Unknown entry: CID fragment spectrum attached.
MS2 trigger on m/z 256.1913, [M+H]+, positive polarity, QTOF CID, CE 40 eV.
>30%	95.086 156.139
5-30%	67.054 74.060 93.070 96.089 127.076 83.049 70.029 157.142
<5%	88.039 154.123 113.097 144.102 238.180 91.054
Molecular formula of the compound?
C14H25NO3
Proposed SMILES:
CCC(O)CC(=O)N1CCOC2(CCCCC2)C1
